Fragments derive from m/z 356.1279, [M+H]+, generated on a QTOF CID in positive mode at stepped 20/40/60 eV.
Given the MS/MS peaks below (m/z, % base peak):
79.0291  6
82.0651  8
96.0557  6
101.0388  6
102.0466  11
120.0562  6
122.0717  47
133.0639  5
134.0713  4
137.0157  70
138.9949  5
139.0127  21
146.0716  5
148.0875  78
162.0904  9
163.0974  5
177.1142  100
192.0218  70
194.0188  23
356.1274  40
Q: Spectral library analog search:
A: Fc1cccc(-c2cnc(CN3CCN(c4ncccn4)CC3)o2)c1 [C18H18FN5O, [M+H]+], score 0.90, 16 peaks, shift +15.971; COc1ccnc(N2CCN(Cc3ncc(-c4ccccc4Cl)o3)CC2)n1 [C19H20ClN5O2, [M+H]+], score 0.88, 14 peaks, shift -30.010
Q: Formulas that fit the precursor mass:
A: C18H18ClN5O (+1.8 ppm), C17H23Cl2N3O (-3.4 ppm), C16H14FN7O2 (+3.7 ppm); 83 CHNOPSFCl formulas within 10 ppm
Q: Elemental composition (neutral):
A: C18H18ClN5O
Q: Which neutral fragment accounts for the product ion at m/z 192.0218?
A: C8H12N4
Q: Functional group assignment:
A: tertiary amine, benzene ring, piperazine, pyrimidine, aryl chloride
Q: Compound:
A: 2-(4-{[5-(4-chlorophenyl)-1,3-oxazol-2-yl]methyl}piperazin-1-yl)pyrimidine
Q: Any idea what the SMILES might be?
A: Clc1ccc(-c2cnc(CN3CCN(c4ncccn4)CC3)o2)cc1
